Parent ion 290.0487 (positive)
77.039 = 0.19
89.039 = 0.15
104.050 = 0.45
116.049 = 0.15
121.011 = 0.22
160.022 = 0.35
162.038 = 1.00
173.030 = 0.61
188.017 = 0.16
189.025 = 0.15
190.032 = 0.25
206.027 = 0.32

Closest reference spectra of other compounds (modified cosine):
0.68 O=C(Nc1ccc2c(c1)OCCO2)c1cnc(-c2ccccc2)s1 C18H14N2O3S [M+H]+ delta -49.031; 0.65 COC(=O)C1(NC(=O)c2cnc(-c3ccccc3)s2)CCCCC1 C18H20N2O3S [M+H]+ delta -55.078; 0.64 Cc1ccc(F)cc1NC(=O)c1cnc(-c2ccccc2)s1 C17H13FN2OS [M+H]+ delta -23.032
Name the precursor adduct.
[M+H]+
Which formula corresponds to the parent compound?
C14H11NO4S
Which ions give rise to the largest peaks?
190.032 C10H8NOS+, 189.025 C10H7NOS+, 188.017 C10H6NOS+, 173.030 C10H7NS+, 77.039 C6H5+
Motif-indicating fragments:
77.039 = phenyl
Q: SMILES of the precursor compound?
O=C(O)c1cnc(C=Cc2ccc3c(c2)OCCO3)s1
Instrument:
Bruker timsTOF Pro 2
CE:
60 eV
Collision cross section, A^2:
167.7
